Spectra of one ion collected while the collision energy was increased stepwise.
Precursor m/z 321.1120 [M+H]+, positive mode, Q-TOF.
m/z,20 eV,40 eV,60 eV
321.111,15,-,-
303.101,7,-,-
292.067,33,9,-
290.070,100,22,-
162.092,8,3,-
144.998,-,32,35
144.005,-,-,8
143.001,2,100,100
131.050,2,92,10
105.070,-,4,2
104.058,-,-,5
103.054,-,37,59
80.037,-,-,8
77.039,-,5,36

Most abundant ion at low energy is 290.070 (C14H13ClN3O2+); at high energy it is 143.001 (C5H4ClN2O+).
fragments	290.070 C14H13ClN3O2+; 143.001 C5H4ClN2O+; 131.050 C9H7O+; 103.054 C8H7+; 77.039 C6H5+
formula	C15H17ClN4O2
smiles	CNC(=O)c1cccc(CCNC(=O)c2nn(C)cc2Cl)c1
name	4-chloro-1-methyl-N-{2-[3-(methylcarbamoyl)phenyl]ethyl}-1H-pyrazole-3-carboxamide
